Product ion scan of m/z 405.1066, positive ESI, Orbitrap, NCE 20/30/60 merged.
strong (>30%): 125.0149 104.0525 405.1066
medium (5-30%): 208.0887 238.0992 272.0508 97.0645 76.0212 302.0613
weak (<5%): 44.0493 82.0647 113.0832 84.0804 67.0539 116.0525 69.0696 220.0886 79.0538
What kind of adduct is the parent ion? [M+H]+
Formula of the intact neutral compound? C17H25ClN2O3S2
Translate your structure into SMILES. O=S(=O)(Cc1ccccc1Cl)NCC1(N2CCSCC2)CCOCC1
